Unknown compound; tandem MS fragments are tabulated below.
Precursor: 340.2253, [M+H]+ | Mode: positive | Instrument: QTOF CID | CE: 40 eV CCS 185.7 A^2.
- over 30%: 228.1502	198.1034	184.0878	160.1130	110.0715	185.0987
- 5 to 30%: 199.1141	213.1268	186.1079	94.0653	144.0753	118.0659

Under [M+H]+, neutral M equals 340.2253 - 1.0073 = 339.2180 Da.
There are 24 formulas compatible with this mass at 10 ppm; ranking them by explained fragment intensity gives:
C18H25N7 +2.6 ppm, 79%
C22H29NO2 -5.3 ppm, 79%
C10H29N9O2S +4.5 ppm, 72%
Candidate C18H25N7 preferred (+2.6 ppm, RDBE 10); candidates such as C22H29NO2 achieve the same coverage only with more heteroatom kinds.
MS2 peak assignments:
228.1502 C14H18N3+, loss of C4H8N4
213.1268 C13H15N3+, loss of C5H11N4
198.1034 C12H12N3+, loss of C6H14N4
184.0878 C11H10N3+, loss of C7H16N4
110.0715 C5H8N3+, loss of C13H18N4
94.0653 C6H8N+, loss of C12H18N6
We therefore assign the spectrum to CCCc1c(NCc2nnnn2C(C)C)cnn1-c1ccccc1C, a compound of formula C18H25N7.
